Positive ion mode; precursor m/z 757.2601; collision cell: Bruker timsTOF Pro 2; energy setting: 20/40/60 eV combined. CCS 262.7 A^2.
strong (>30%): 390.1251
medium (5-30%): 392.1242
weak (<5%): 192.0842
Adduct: [2M+Na]+
Formula: C20H21N3O2S
Groups: methoxy; aniline nitrogen; thioether; benzene ring
Smiles: COc1ccccc1-c1nnc(CN2c3ccccc3SC(C)C2C)o1
